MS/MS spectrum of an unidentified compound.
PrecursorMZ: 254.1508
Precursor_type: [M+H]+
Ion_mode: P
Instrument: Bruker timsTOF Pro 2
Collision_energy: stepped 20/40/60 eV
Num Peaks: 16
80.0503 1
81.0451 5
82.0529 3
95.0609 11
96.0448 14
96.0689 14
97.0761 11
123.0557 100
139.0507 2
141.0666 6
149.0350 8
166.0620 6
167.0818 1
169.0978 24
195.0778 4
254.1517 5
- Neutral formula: C12H19N3O3
- Give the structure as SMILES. CCOC(=O)c1cc(NC(=O)NC(C)C)cn1C
